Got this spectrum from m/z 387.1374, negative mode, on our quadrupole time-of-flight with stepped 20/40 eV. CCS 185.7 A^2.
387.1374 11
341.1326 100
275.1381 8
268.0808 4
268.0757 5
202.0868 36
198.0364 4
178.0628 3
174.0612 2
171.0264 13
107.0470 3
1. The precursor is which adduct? [M+HCOO]-
2. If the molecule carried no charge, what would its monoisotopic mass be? 342.1391
3. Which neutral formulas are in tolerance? C16H20F2N2O4 (+0.2 ppm), C15H23F4O2P (+5.9 ppm), C14H20ClFN6O (+6.1 ppm), C10H23ClN6O5 (-7.7 ppm), C15H28Cl2O4 (+8.0 ppm); 65 CHNOPSFCl formulas within 10 ppm
4. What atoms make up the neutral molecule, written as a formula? C16H20F2N2O4
5. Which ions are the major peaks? 341.1326 C16H19F2N2O4-; 202.0868 C12H12NO2-; 171.0264 C8H5F2O2-
6. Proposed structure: CNC(=O)CC1(O)CCCN(Cc2cccc3c2OC(F)(F)O3)C1
